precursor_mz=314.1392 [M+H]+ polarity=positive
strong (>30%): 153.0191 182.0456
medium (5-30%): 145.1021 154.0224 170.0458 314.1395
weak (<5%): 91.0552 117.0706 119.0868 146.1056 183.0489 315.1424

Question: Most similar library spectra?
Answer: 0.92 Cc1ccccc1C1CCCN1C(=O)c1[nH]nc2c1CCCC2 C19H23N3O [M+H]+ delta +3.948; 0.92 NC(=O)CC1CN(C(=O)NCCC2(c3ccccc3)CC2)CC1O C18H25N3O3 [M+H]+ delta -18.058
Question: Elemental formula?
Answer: C18H19NO4
Question: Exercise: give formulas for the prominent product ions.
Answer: 182.0456 C8H8NO4+, 170.0458 C7H8NO4+, 153.0191 C7H5O4+, 145.1021 C11H13+, 91.0552 C7H7+
Question: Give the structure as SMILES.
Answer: Cc1cc(C(=O)O)oc1C(=O)NCC(c1ccccc1)C1CC1
Question: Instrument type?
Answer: Bruker timsTOF Pro 2
Question: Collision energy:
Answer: 20 eV
Question: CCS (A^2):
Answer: 176.1
